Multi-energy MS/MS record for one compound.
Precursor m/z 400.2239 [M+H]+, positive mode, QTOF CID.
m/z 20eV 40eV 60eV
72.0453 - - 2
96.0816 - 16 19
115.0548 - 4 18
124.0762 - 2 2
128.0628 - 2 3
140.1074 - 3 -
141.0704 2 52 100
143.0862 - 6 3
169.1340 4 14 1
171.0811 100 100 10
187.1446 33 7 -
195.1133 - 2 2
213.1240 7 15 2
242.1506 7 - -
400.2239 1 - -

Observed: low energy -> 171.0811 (C12H11O+) base peak; high energy -> 141.0704 (C11H9+) base peak.
What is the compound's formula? C22H29N3O4. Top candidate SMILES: COc1ccc2ccccc2c1CNC(=O)N1CCCC(O)(CC(=O)N(C)C)C1.
